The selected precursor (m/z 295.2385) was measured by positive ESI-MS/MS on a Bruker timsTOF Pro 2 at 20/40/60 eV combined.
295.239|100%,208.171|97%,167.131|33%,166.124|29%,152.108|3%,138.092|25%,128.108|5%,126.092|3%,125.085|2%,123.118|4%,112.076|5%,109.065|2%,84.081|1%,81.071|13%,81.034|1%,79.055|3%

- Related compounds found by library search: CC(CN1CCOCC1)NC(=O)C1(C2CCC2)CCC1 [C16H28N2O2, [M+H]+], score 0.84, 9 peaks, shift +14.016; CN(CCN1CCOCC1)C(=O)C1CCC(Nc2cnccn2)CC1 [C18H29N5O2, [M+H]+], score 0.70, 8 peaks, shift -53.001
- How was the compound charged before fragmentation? [M+H]+
- Top-ranked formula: C17H30N2O2
- What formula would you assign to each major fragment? 208.171 C13H22NO+, 167.131 C10H17NO+, 166.124 C10H16NO+, 138.092 C8H12NO+, 81.071 C6H9+
- Which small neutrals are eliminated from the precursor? C4H9NO (morpholine) to 208.171
- Determine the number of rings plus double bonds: 4
- Contained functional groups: amide, tertiary amine, morpholine
- Elucidated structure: C=CCC1(C(=O)NC(C)CN2CCOCC2)CCCCC1
- Compound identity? N-[1-(morpholin-4-yl)propan-2-yl]-1-(prop-2-en-1-yl)cyclohexane-1-carboxamide
